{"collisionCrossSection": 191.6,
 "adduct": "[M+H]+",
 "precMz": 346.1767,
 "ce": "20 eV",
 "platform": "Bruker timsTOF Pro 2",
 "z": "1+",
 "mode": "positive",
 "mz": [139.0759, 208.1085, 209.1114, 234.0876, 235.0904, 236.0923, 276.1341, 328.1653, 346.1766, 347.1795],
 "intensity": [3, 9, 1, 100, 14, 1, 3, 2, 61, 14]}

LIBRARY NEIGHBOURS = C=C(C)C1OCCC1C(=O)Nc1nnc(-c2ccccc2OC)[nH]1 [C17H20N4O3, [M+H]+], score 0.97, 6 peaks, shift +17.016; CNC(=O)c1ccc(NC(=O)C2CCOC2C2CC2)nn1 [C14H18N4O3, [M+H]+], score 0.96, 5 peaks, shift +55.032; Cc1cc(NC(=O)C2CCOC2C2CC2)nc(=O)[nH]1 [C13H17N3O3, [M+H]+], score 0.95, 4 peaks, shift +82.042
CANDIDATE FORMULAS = C18H23N3O4 (+1.6 ppm), C15H24FN3O5 (-1.7 ppm), C18H24ClN5 (-7.5 ppm); 47 CHNOPSFCl formulas within 10 ppm
FORMULA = C18H23N3O4
FRAGMENTS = 276.1341 C14H18N3O3+, 234.0876 C11H12N3O3+, 208.1085 C10H14N3O2+, 139.0759 C8H11O2+
SMILES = N1(C(=O)c2ccc(NC(=O)C3CCOC3C3CC3)nc2)CCOCC1
